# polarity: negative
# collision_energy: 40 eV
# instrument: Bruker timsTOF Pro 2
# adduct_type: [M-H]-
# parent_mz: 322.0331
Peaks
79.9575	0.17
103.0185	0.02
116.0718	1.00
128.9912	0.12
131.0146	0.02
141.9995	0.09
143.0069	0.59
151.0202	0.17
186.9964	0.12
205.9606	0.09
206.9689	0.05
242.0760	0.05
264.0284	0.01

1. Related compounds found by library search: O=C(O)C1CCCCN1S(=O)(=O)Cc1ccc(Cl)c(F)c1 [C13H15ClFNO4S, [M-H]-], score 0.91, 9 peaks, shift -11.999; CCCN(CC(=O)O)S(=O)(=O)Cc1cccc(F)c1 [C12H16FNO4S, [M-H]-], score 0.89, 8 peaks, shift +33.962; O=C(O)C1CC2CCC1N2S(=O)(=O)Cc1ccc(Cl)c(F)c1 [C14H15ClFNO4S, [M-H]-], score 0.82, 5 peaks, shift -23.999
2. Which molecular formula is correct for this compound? C12H15ClFNO4S
3. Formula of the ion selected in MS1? C12H14ClFNO4S-
4. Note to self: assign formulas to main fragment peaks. 143.0069 C7H5ClF-; 116.0718 C5H10NO2-; 79.9575 O3S-
5. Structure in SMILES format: CCCN(CC(=O)O)S(=O)(=O)Cc1ccc(F)c(Cl)c1
